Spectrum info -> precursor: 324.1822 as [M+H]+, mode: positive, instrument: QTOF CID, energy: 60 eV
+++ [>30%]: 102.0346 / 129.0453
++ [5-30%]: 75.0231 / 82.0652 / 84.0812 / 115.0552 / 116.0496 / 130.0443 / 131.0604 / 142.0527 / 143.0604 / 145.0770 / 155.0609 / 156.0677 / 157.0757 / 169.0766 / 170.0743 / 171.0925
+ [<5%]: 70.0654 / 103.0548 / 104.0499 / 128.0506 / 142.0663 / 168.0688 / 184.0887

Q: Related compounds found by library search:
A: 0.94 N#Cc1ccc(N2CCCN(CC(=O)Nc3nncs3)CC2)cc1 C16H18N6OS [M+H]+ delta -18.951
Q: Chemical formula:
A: C18H21N5O
Q: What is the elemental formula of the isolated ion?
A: C18H22N5O+
Q: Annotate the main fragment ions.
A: 171.0925 C11H11N2+; 155.0609 C10H7N2+; 131.0604 C8H7N2+; 129.0453 C8H5N2+; 102.0346 C7H4N+
Q: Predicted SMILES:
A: N#Cc1ccc(N2CCCN(Cc3noc(C4CC4)n3)CC2)cc1
